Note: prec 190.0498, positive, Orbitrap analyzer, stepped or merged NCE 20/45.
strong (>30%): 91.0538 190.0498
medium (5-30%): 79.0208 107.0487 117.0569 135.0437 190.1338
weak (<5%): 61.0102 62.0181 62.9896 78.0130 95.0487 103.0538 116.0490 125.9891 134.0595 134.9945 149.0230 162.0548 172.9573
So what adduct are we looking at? [M+H]+. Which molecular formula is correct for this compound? C10H7NO3. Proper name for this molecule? 4-(1,3-Oxazol-5-yl)benzoic Acid. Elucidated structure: O=C(O)c1ccc(-c2cnco2)cc1.
